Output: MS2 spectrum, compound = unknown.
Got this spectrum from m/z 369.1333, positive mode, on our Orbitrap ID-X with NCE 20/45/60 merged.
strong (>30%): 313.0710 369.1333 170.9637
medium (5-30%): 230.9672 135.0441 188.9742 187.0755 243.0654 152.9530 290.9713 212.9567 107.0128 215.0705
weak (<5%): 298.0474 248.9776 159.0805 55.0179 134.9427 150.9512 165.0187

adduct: [M+H]+
formula: C21H20O6
smiles: c1c2c(c3oc(-c4ccc(OC)cc4)c(O)c(=O)c3c1O)CCC(C)(C)O2
name: Anhydroicaritin
reported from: Epimedium brevicornu
